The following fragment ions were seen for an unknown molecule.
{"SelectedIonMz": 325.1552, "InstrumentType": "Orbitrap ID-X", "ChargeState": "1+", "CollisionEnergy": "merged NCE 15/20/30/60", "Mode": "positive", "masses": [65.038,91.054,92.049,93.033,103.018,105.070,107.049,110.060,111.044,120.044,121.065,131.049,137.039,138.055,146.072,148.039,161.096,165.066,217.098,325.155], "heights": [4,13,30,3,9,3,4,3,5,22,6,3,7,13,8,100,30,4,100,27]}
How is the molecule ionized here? [M+H]+. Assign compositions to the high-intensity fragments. 217.098 C12H13N2O2+, 161.096 C11H13O+, 148.039 C8H6NO2+, 120.044 C7H6NO+, 92.049 C6H6N+. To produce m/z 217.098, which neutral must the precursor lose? C7H8O. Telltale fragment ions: 91.054 = benzyl/tropylium. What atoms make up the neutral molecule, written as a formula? C19H20N2O3. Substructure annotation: amide, methoxy, benzene ring, pyrrolidine. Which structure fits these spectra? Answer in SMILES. COc1ccccc1C1CCCN1C(=O)c1cccc(C(N)=O)c1.
